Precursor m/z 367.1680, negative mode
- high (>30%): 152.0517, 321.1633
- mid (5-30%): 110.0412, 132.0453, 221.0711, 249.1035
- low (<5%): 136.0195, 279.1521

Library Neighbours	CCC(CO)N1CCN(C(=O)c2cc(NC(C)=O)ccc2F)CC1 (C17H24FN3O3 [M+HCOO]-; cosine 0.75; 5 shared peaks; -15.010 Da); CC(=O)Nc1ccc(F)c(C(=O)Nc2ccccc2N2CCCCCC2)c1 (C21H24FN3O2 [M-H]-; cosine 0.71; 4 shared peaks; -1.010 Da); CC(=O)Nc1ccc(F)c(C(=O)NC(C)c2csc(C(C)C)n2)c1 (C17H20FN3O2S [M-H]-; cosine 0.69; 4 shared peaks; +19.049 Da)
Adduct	[M+HCOO]-
Formula	C17H23FN2O3
Smiles	COC1(C)CC(NC(=O)c2cc(NC(C)=O)ccc2F)C1(C)C
Name	5-acetamido-2-fluoro-N-(3-methoxy-2,2,3-trimethylcyclobutyl)benzamide
Instrument	Bruker timsTOF Pro 2
Collision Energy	40 eV
Ccs	187.6
